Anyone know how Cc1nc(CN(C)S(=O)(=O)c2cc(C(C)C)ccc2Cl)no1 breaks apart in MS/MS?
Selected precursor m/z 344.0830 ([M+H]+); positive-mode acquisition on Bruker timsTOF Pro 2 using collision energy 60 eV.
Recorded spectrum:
115.055; 100 <C9H7+> | 125.016; 67 <C7H6Cl+> | 117.070; 63 <C9H9+> | 91.055; 62 <C7H7+> | 103.055; 10 <C8H7+> | 99.000; 10 | 89.039; 8 | 138.023; 5 | 77.039; 4 <C6H5+> | 102.047; 4 <C8H6+> | 113.016; 3 <C6H6Cl+> | 153.047; 3 <C9H10Cl+>
CCS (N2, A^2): 177.9
